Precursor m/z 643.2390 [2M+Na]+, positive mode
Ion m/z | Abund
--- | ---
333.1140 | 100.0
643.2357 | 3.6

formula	C14H16F2N4O2
precursor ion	C28H32F4N8NaO4+
rdbe	8
instrument	Bruker timsTOF Pro 2
collision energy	20 eV
ccs	252.3
